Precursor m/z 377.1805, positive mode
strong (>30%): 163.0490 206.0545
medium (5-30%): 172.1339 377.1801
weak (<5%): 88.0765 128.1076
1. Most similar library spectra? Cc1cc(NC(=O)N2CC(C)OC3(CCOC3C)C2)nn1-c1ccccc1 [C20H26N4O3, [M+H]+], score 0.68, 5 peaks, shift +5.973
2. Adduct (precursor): [M+H]+
3. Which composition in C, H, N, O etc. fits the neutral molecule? C16H23F3N4O3
4. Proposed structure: CC1CN(C(=O)NCc2nccn2CC(F)(F)F)CC2(CCOC2C)O1
5. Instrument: Bruker timsTOF Pro 2
6. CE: 20/40/60 eV combined
7. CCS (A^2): 187.5
